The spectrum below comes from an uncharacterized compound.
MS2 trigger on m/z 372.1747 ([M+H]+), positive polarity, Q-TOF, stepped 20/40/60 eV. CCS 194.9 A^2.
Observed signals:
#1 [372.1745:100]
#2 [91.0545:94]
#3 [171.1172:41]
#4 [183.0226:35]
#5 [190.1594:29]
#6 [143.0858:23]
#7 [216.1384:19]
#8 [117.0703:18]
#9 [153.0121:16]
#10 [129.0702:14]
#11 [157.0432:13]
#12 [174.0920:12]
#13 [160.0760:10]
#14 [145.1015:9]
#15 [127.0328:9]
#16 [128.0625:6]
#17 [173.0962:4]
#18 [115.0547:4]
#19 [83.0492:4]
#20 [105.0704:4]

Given [M+H]+, one obtains M = 372.1747 - 1.0073 = 371.1674 Da.
Tolerance 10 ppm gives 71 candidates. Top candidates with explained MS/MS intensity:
C17H26FN3O3S -1.3 ppm, 100%
C20H25N3O2S +1.8 ppm, 100%
C15H20F3N7O -1.9 ppm, 89%
C19H27ClFNO3 +2.9 ppm, 93%
C18H27FNO4P +3.4 ppm, 93%
Parsimony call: C20H25N3O2S (+1.8 ppm, RDBE 10) beats C17H26FN3O3S, which covers the fragments equally but needs more heteroatom kinds.
Fragment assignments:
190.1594 C13H20N+, loss of C7H6N2O2S
183.0226 C7H7N2O2S+, loss of C13H19N
171.1172 C13H15+, loss of C7H11N3O2S
143.0858 C11H11+, loss of C9H15N3O2S
91.0545 C7H7+, loss of C13H19N3O2S; benzyl/tropylium
Formula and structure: C20H25N3O2S; CC(C)C1C(c2ccccc2)CCN1C(=O)Nc1nc2c(s1)COCC2
